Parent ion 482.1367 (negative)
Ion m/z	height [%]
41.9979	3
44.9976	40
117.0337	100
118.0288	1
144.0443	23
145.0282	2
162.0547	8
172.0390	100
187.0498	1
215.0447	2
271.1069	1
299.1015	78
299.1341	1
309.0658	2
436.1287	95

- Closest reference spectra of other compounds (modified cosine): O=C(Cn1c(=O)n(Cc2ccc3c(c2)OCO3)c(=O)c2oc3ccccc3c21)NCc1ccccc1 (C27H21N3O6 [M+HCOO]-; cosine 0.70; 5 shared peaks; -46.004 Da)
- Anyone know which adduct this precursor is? [M+HCOO]-
- what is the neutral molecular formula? C23H20FN3O5
- Precursor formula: C24H21FN3O7-
- Peak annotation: 41.9979 CNO-
- List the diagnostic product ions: 41.9979 = cyanate
- Which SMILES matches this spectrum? O=C(Cn1c(=O)n(-c2ccc(F)cc2)c(=O)c2oc3ccccc3c21)NCC1CCCO1
- Which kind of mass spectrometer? Orbitrap ID-X
- Which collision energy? stepped or merged NCE 15/20/60
